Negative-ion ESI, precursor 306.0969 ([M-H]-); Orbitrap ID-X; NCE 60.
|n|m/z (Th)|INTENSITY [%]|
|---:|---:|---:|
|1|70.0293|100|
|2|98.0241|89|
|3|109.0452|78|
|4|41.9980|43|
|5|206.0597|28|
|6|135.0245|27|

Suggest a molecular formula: C16H18FNO2S
Identify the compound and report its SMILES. CC(O)(CNC(=O)Cc1ccc(F)cc1)Cc1ccsc1
So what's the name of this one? 2-(4-fluorophenyl)-N-{2-hydroxy-2-[(thiophen-3-yl)methyl]propyl}acetamide
